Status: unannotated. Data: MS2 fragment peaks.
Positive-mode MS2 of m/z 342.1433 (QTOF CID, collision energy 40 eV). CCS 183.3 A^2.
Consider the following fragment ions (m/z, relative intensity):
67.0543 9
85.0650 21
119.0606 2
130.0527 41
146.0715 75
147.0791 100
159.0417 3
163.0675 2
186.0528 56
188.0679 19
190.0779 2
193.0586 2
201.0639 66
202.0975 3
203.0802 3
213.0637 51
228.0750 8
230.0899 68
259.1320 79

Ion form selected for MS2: [M+H]+. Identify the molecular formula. C16H18F3N3O2. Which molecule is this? N-{[5-(oxan-4-yl)-1,2,4-oxadiazol-3-yl]methyl}-4-(2,2,2-trifluoroethyl)aniline. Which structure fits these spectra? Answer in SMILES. FC(F)(F)Cc1ccc(NCc2noc(C3CCOCC3)n2)cc1.
